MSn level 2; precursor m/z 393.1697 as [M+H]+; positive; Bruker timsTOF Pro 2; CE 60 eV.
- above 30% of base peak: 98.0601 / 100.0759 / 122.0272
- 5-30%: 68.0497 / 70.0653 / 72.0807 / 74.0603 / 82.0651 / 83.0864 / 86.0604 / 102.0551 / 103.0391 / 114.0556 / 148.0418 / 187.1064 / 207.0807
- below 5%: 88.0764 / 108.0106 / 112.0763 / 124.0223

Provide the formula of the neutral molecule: C16H28N2O7S. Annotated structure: CS(=O)(=O)N(CC(=O)O)CC1CN(C(=O)COC2CCCCC2)CCO1.
